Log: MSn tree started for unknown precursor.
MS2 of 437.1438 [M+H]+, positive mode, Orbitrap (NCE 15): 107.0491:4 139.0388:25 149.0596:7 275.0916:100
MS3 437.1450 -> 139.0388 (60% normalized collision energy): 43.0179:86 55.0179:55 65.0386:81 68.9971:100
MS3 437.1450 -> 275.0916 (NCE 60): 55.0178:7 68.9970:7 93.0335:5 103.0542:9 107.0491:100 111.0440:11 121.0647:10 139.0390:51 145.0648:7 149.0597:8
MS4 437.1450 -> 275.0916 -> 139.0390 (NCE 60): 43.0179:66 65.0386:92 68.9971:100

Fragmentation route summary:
C21H25O10+ -(C14H18O7)-> C7H7O3+
C21H25O10+ -(C6H10O5)-> C15H15O5+ -(C8H8O2)-> C7H7O3+
Determine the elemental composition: C21H24O10. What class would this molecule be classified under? Flavonoid glycosides. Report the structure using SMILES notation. OCC1OC(Oc2cc(O)c3c(c2)OC(c2ccc(O)cc2)C(O)C3)C(O)C(O)C1O.
